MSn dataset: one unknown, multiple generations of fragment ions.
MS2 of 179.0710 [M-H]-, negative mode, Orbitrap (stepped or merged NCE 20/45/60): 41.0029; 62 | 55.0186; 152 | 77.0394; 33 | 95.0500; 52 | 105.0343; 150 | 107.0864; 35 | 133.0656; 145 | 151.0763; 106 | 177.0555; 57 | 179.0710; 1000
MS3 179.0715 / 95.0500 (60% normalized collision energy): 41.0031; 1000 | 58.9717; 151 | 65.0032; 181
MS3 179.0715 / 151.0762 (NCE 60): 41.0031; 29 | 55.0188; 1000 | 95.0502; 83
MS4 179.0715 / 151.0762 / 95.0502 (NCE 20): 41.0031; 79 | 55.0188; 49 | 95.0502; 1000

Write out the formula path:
C10H11O3-, minus C4H4O2 gives C6H7O-
C10H11O3-, minus CO gives C9H11O2-, minus C3H4O gives C6H7O-
Formula	C10H12O3
Smiles	CCc1cc(O)c(C)c(O)c1C=O
Name	6-ethyl-2,4-dihydroxy-3-methylbenzaldehyde
